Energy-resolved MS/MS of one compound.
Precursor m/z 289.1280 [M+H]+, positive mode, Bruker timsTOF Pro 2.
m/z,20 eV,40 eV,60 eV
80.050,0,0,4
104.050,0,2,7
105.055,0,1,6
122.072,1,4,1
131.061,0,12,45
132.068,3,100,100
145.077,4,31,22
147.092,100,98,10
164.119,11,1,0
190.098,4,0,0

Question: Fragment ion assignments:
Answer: 164.119 C9H14N3+, 145.077 C9H9N2+, 132.068 C8H8N2+
Question: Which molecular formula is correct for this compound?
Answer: C12H15F3N4O
Question: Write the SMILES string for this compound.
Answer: Cc1ccnc(C(NC(=O)NCC(F)(F)F)C2CC2)n1
Question: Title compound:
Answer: 1-[cyclopropyl(4-methylpyrimidin-2-yl)methyl]-3-(2,2,2-trifluoroethyl)urea
